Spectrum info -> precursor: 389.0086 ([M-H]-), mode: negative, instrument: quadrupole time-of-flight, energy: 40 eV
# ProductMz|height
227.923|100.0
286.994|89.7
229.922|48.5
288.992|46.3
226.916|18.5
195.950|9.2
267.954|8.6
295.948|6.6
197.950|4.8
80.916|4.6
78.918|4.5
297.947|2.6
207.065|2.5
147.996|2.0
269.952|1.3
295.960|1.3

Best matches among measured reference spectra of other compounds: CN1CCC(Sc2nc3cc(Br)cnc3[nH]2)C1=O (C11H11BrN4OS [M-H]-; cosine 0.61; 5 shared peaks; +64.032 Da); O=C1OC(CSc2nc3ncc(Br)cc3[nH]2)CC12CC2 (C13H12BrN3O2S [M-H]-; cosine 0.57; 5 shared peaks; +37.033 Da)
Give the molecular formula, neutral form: C16H15BrN4OS
Annotate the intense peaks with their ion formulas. 267.954 C9H7BrN3S-, 227.923 C6H3BrN3S-, 195.950 C6H3BrN3-
Structure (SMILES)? CCC(Sc1nc2cc(Br)cnc2[nH]1)C(=O)Nc1ccccc1
